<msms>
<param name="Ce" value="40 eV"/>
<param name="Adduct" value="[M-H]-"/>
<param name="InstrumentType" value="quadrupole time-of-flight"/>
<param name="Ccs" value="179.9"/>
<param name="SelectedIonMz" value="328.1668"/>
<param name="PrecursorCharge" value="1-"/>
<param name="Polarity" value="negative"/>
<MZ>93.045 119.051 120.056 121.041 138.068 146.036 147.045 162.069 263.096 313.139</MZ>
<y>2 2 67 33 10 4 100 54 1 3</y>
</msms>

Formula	C18H23N3O3
Smiles	c1c2c(cc(OC)c1OC)CCN(C(=O)CCc1c[nH]cn1)CC2
